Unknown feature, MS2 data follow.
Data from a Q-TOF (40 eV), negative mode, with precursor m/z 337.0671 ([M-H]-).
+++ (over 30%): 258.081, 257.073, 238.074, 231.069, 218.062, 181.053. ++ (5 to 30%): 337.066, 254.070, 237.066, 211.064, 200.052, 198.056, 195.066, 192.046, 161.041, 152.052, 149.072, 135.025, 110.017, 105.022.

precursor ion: C15H14FN2O4S-
formula: C15H15FN2O4S
rdbe: 9
smiles: O=S(=O)(Nc1cccc(C(=O)NC)c1)c1ccc(OC)cc1F
